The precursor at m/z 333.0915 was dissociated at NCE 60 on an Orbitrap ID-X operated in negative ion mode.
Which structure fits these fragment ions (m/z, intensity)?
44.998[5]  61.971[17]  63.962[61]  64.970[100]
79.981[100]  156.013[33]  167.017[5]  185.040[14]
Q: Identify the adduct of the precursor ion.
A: [M-H]-
Q: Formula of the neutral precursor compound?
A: C16H18N2O4S
Q: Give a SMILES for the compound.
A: CCc1ccc(S(=O)(=O)NC(C)c2cccnc2)cc1C(=O)O
